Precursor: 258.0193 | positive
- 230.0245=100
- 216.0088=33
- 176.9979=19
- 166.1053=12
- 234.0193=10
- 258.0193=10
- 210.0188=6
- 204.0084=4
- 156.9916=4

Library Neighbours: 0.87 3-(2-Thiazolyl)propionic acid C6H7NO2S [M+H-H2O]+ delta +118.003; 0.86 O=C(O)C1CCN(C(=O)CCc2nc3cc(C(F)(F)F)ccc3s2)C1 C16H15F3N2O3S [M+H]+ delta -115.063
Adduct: [M+H-H2O]+
Candidate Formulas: C9H5N7O2S (+0.2 ppm), C11H8F3NO2S (-0.7 ppm), C8H6F5NO4 (+3.2 ppm); 18 CHNOPSFCl formulas within 5 ppm
Formula: C11H8F3NO2S
Smiles: O=C(O)CCc1nc2cc(C(F)(F)F)ccc2s1
Name: 3-[5-(trifluoromethyl)-1,3-benzothiazol-2-yl]propanoic acid
Instrument: Orbitrap ID-X
Collision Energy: 45% (normalized)
